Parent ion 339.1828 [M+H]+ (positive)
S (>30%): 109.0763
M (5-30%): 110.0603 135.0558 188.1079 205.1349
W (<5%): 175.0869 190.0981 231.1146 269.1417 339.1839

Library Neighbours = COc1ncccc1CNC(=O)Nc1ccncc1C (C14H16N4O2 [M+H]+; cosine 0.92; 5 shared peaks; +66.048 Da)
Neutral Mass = 338.1743
Candidate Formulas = C16H31FO2S2 (+1.7 ppm), C18H27ClN2O2 (-1.7 ppm), C19H22N4O2 (+3.7 ppm), C14H28FN2O4P (-4.6 ppm); 18 CHNOPSFCl formulas within 5 ppm
Formula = C19H22N4O2
Groups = lactam, urea, benzene ring, pyridine
Smiles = Cc1ccc(N2CC(NC(=O)NCc3ccccn3)CC2=O)cc1C
Instrument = Orbitrap ID-X
Collision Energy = NCE 30%
